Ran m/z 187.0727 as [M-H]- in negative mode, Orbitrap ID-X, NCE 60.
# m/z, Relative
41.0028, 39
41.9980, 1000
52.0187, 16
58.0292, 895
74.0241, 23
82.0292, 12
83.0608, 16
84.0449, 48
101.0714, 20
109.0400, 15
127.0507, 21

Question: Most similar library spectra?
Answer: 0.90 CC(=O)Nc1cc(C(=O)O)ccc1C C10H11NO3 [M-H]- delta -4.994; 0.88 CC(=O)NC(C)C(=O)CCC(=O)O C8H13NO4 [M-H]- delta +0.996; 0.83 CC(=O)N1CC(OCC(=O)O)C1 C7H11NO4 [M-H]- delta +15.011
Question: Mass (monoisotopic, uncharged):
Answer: 188.0797
Question: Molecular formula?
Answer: C7H12N2O4
Question: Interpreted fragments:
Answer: 84.0449 C4H6NO-, 58.0292 C2H4NO-, 41.9980 CNO-, 41.0028 C2HO-
Question: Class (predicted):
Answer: Organic acids and derivatives > Carboxylic acids and derivatives > Amino acids, peptides, and analogues
Question: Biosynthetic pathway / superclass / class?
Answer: Amino acids and Peptides > Small peptides > Dipeptides
Question: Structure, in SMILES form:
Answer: CC(=O)NC(CCC(N)=O)C(=O)O
Question: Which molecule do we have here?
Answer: N-Acetyl-L-glutamine
Question: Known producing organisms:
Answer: Caenorhabditis elegans
